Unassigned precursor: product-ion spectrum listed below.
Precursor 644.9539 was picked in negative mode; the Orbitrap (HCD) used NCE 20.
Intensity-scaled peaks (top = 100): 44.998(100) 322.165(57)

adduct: [M+HCOO]-
neutral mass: 599.9563
precursor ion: C26H20Br2ClN4O4-
formula: C25H19Br2ClN4O2
rdbe: 17
groups: amide, benzene ring, pyridine, piperazine, pyrazole, aryl chloride, aryl bromide
smiles: O=C(c1cnn2cc(Br)ccc12)N1CCN(C(=O)c2ccc(Br)cc2)C(c2ccc(Cl)cc2)C1
name: eIF4A3-IN-2
